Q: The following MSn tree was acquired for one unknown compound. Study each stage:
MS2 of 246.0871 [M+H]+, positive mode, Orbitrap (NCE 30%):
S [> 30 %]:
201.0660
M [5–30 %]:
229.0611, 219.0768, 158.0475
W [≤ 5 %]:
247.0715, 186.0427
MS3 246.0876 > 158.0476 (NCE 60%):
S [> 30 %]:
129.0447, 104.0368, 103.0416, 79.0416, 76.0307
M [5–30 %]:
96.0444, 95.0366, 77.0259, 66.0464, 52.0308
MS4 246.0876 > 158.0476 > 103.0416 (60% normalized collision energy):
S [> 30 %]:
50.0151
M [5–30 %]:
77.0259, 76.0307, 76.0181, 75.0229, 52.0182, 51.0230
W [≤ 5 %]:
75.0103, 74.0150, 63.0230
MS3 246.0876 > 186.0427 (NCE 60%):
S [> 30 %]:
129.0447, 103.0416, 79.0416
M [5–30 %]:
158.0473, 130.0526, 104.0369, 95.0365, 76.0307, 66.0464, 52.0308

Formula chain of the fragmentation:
C12H12N3O3+ -(C3H6NO2)-> C9H6N2O+ -(C2HNO)-> C7H5N+
C12H12N3O3+ -(C2H6NO)-> C10H6N2O2+
{"formula": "C12H11N3O3", "smiles": "COc1cc(C(N)=O)nc(-c2ccccn2)c1O", "name": "Dipyrimicin B"}
